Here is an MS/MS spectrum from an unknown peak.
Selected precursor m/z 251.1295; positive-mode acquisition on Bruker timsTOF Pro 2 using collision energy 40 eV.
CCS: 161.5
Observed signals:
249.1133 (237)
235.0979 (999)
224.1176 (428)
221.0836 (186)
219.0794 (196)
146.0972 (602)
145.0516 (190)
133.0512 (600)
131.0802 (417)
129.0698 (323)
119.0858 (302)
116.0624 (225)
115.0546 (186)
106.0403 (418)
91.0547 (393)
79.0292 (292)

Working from [M+H]+: M = 251.1295 - 1.0073 = 250.1222 Da.
The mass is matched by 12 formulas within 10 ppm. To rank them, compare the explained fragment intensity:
C15H14N4 +1.5 ppm, 93%
C12H15FN4O -3.1 ppm, 93%
C14H19ClN2 -5.8 ppm, 69%
C14H18O4 +6.9 ppm, 65%
C9H16F2N4O2 -7.6 ppm, 53%
Result: C15H14N4 (+1.5 ppm, RDBE 11). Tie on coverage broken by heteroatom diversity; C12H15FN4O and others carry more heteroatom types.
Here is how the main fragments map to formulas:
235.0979 C14H11N4+, loss of CH4
224.1176 C14H14N3+, loss of hydrogen cyanide (CHN)
146.0972 C10H12N+, loss of C5H3N3
133.0512 C6H5N4+, loss of C9H10
129.0698 C10H9+, loss of C5H6N4
119.0858 C9H11+, loss of C6H4N4
106.0403 C5H4N3+, loss of C10H11N
91.0547 C7H7+, loss of C8H8N4; benzyl/tropylium
79.0292 C4H3N2+, loss of C11H12N2
Possible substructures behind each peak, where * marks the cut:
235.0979 *c1cccc2c1CN(c1nccnc1C#N)CC2
224.1176 *c1nccnc1N1CCc2cccc(C)c2C1
146.0972 *N1CCc2cccc(C)c2C1
129.0698 *CCc1cccc(C)c1C*
The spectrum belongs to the C15H14N4 compound Cc1cccc2c1CN(c1nccnc1C#N)CC2.
